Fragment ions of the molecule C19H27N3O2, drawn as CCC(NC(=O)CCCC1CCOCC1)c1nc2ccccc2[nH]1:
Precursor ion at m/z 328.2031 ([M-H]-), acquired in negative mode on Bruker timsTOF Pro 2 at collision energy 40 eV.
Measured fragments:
174.103 100
157.077 21
117.046 11
170.119 7
328.204 4
Collision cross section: 183.5
